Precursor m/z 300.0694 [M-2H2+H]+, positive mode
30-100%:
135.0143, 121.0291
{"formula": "C16H17NO3S", "fragments": "135.0143 C7H5NS+; 121.0291 C7H5O2+", "smiles": "O=C(O)c1ccccc1OCCN1CCc2sccc2C1", "name": "2-(2-{4H,5H,6H,7H-thieno[3,2-c]pyridin-5-yl}ethoxy)benzoic acid", "instrument": "Bruker timsTOF Pro 2", "collision_energy": "40 eV", "ccs": "163.8"}
